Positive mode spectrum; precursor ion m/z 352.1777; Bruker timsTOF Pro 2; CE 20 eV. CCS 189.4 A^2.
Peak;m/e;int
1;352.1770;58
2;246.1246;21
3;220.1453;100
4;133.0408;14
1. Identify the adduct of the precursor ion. [M+H]+
2. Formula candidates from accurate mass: C13H27Cl2N7 (-0.2 ppm), C8H24ClF2N9O2 (-1.5 ppm), C19H21N5O2 (+2.6 ppm), C11H25F4N5OS (-3.3 ppm), C12H26FN7S2 (+8.3 ppm); 38 CHNOPSFCl formulas within 10 ppm
3. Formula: C19H21N5O2
4. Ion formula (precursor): C19H22N5O2+
5. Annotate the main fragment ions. 246.1246 C13H16N3O2+; 220.1453 C12H18N3O+; 133.0408 C7H5N2O+
6. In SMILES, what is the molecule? Cc1[nH]c(C#N)cc1C(=O)N1CC2CCCC2(c2nnc(C3CC3)o2)C1
